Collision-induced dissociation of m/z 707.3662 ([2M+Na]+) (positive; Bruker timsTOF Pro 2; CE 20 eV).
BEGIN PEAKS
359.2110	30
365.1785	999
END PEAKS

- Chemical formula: C16H27FN4OS
